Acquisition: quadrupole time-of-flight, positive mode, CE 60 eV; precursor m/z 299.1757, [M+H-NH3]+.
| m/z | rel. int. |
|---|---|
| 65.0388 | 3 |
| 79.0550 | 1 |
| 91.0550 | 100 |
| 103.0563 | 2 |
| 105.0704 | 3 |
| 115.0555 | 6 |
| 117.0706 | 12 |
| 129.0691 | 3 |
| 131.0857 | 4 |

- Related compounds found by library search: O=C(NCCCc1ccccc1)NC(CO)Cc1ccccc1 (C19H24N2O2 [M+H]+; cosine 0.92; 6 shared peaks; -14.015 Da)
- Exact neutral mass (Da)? 315.1947
- Formula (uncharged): C18H25N3O2
- Main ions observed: 131.0857 C10H11+, 117.0706 C9H9+, 115.0555 C9H7+, 105.0704 C8H9+, 91.0550 C7H7+, 65.0388 C5H5+
- Indicative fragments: 91.0550 = benzyl/tropylium
- In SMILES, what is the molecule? NC(=O)C1CCCN1C(=O)N1CCC(Cc2ccccc2)CC1
